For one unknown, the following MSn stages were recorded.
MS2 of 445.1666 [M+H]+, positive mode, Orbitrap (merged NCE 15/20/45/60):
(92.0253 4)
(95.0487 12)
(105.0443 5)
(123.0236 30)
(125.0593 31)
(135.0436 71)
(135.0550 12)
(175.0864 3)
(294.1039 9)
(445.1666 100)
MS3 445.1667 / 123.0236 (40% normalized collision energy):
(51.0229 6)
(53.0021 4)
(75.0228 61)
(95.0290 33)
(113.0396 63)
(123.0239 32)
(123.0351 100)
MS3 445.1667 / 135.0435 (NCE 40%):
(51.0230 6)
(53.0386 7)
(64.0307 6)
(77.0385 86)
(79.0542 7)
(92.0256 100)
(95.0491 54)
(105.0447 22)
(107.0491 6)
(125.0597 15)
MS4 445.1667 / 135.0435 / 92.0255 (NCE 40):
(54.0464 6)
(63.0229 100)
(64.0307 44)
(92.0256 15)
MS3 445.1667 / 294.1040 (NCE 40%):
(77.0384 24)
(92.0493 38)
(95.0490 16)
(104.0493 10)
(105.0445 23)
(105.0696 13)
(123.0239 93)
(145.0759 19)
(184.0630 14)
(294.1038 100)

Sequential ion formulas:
C25H22FN4O3+, minus C17H15FN4O gives C8H7O2+, minus C2H3O gives C6H4O+
C25H22FN4O3+, minus C8H9NO2 gives C17H13FN3O+
FORMULA	C25H21FN4O3
SMILES	COc1cccc(C(=O)NN=C(c2ccccc2F)c2c(C)[nH]n(-c3ccccc3)c2=O)c1
